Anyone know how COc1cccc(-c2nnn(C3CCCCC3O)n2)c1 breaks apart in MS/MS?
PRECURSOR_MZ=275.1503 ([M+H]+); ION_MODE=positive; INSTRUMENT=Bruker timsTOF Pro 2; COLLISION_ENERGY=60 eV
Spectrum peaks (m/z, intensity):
108.0574;100 C5H6N3+|134.0605;87|91.0493;80|77.0390;53 C6H5+|78.0467;42 C6H6+|119.0371;38 C5H3N4+|92.0262;23 C4H2N3+|79.0547;21 C6H7+|106.0531;18|107.0500;14 C7H7O+|105.0454;12|120.0575;12 C6H6N3+|93.0338;10 C6H5O+|81.0706;9 C6H9+|79.0421;9|119.0511;8
Ion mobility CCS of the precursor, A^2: 167.3
